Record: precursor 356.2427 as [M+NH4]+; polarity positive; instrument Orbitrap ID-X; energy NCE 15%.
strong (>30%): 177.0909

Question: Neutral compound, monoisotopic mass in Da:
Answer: 338.2093
Question: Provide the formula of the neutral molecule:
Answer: C19H30O5
Question: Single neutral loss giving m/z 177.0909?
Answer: C8H21NO3
Question: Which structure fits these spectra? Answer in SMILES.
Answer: c1(COCCOCCOCCCC)cc2c(cc1CCC)OCO2
Question: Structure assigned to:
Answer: Piperonyl butoxide
